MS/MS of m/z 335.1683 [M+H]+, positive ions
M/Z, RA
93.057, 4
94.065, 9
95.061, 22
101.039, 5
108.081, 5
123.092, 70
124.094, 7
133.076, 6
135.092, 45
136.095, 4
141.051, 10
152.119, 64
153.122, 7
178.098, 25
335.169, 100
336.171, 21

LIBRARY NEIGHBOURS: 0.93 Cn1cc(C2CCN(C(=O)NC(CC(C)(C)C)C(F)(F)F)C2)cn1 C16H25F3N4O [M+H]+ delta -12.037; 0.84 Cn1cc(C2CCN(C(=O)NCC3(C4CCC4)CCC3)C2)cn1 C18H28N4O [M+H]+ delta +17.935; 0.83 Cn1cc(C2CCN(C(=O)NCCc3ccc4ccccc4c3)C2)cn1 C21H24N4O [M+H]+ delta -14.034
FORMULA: C17H20F2N4O
FRAGMENTS: 152.119 C8H14N3+; 135.092 C8H11N2+; 123.092 C7H11N2+
RDBE: 9
SMILES: Cn1cc(C2CCN(C(=O)NCCc3ccc(F)c(F)c3)C2)cn1
INSTRUMENT: Bruker timsTOF Pro 2
COLLISION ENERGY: 20/40/60 eV combined
CCS: 166.5
